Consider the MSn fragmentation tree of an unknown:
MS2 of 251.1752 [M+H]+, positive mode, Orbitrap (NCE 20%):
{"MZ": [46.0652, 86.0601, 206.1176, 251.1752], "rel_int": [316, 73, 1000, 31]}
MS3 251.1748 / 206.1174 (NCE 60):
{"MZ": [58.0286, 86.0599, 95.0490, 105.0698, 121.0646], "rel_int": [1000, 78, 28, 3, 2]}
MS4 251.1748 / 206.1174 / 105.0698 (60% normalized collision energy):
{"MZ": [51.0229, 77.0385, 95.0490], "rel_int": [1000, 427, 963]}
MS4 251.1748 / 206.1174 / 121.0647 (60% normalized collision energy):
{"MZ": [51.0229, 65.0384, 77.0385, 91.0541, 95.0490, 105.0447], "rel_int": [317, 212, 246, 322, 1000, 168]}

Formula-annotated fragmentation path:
C14H23N2O2+, minus C2H7N gives C12H16NO2+, minus C4H7NO2 gives C8H9+
C14H23N2O2+, minus C2H7N gives C12H16NO2+, minus C4H7NO gives C8H9O+
Formula	C14H22N2O2
Smiles	CCN(C)C(=O)Oc1cccc(C(C)N(C)C)c1
Name	rivastigmine
